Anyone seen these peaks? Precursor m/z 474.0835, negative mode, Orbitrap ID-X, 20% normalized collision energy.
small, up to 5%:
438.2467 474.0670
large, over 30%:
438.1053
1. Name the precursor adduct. [M+Cl]-
2. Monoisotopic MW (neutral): 439.1144
3. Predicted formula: C23H16F3N3O3
4. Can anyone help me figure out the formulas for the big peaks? 438.1053 C23H15F3N3O3-
5. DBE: 16
6. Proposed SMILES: O=C(Nc1cccc(C(F)(F)F)c1)c1cccc2cc(Oc3cc(CO)ncn3)ccc12
